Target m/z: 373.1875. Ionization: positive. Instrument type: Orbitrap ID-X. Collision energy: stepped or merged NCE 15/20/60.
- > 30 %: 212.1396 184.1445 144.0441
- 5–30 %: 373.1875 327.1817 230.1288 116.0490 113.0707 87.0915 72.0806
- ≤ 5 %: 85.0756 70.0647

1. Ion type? [M+H]+
2. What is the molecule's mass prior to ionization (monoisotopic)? 372.1798
3. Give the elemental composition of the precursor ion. C19H25N4O4+
4. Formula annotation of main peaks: 212.1396 C10H18N3O2+; 184.1445 C9H18N3O+; 144.0441 C9H6NO+
5. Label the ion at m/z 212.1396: C10H18N3O2+
6. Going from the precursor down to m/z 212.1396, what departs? C9H7NO2
7. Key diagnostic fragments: 72.0806 = valine immonium
8. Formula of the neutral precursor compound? C19H24N4O4
9. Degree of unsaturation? 10
10. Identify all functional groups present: carboxylic acid; amide; urea; benzene ring; indole; piperazine
11. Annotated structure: CC(C)C(NC(=O)N1CCN(C(=O)c2cc3ccccc3[nH]2)CC1)C(=O)O
